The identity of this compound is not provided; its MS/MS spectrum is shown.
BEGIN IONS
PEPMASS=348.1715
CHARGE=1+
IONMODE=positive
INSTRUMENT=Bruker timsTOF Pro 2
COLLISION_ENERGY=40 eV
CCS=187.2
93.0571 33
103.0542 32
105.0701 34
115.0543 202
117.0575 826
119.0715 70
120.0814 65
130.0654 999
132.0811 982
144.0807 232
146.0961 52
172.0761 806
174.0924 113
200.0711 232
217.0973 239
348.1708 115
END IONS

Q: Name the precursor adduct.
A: [M+H]+
Q: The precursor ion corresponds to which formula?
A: C21H22N3O2+
Q: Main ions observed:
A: 217.0973 C12H13N2O2+, 172.0761 C11H10NO+, 132.0811 C9H10N+, 130.0654 C9H8N+, 117.0575 C8H7N+
Q: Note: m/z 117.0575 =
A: C8H7N+
Q: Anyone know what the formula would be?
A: C21H21N3O2
Q: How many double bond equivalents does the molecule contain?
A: 13
Q: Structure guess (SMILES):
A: Cc1c(C(=O)NCC2CC2c2cccnc2)c2ccccc2n(C)c1=O
Q: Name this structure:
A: 1,3-dimethyl-2-oxo-N-{[(1R,2R)-2-(pyridin-3-yl)cyclopropyl]methyl}-1,2-dihydroquinoline-4-carboxamide
